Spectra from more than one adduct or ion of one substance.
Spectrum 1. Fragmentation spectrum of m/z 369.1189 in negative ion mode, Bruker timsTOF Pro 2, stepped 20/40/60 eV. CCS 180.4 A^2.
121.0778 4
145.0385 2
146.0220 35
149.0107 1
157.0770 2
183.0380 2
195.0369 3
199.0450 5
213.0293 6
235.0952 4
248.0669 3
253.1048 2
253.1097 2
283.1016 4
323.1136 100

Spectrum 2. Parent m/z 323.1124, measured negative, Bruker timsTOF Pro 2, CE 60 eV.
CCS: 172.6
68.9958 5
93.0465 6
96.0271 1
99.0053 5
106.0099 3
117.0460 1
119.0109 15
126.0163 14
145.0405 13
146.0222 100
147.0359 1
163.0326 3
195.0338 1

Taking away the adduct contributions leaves 324.1207 from 369.1189 as [M+HCOO]-; 324.1197 from 323.1124 as [M-H]-.
FORMULA	C15H15F3N4O
FRAGMENTS	from the [M-H]- precursor, 146.0222 C6H3F3N-, 145.0405 C8H5N2O-, 126.0163 C6H2F2N-, 106.0099 C6HFN-, 68.9958 CF3-
SMILES	O=C(c1cnccc1C(F)(F)F)N1CCC(c2ccn[nH]2)CC1
NAME	3-[4-(1H-pyrazol-5-yl)piperidine-1-carbonyl]-4-(trifluoromethyl)pyridine
